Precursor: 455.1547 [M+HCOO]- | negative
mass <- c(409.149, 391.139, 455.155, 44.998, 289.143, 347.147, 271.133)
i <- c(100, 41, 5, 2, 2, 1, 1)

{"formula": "C20H26O9", "precursor_ion": "C21H27O11-", "fragments": "409.149 C20H25O9-, 391.139 C20H23O8-", "np_class": "Terpenoids / Triterpenoids / Quassinoids", "smiles": "CC1=CC(=O)C(O)C2(C)C1CC1OC(=O)C(O)C3(O)C4(C)OCC13C2C(O)C4O", "name": "Bruceine D", "instrument": "Orbitrap ID-X", "collision_energy": "NCE 15%"}
